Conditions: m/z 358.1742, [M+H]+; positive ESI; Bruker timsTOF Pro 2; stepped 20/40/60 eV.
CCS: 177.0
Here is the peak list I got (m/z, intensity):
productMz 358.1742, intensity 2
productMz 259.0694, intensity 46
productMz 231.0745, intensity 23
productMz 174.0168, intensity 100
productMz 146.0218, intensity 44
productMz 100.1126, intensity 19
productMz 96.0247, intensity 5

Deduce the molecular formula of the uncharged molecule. C17H22F3N3O2. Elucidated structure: CCN(CC(=O)N1CCCCCC1)C(=O)c1cccnc1C(F)(F)F.
